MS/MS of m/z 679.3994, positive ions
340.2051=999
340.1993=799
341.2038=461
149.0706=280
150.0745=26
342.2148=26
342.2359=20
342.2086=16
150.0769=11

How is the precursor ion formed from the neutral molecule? [2M+H]+
Deduce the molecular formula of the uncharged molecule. C20H25N3O2
Which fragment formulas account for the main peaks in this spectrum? 149.0706 C8H9N2O+
Substructure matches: amide; alcohol; benzene ring; pyridine; piperidine
Please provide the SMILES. CN(C)c1ccc(C(=O)N2CCC(c3ccccc3)C(CO)C2)cn1
Instrument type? Bruker timsTOF Pro 2
Which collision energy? 40 eV
CCS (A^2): 268.2
